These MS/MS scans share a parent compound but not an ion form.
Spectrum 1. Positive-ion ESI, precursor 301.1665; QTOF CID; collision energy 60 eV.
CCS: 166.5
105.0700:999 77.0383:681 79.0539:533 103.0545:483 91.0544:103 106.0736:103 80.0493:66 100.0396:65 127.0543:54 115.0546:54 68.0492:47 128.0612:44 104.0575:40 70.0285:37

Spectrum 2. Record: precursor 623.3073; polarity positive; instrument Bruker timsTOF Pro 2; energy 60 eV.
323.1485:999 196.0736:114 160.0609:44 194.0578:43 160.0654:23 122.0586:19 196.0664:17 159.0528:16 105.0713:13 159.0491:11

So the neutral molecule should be 300.1592 from 301.1665 as [M+H]+; 300.1590 from 623.3073 as [2M+Na]+.
Q: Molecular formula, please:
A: C16H20N4O2
Q: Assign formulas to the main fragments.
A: from the [M+H]+ precursor, 105.0700 C8H9+; 103.0545 C8H7+; 91.0544 C7H7+; 79.0539 C6H7+; 77.0383 C6H5+
Q: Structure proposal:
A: COC1CCN(C(=O)c2cn(CCc3ccccc3)nn2)C1
Q: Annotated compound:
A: 4-(3-methoxypyrrolidine-1-carbonyl)-1-(2-phenylethyl)-1H-1,2,3-triazole
